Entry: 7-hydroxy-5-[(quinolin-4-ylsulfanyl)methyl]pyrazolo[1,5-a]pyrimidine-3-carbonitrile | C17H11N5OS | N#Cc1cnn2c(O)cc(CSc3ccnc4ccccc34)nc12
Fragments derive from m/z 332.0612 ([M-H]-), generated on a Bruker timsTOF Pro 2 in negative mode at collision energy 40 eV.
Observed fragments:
Ion m/z | 90.0098 | 117.0203 | 117.0247 | 143.0360 | 144.0217 | 144.0429 | 171.0315 | 172.0393 | 298.0737
height | 4 | 6 | 2 | 5 | 2 | 5 | 10 | 100 | 7
CCS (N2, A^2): 177.8
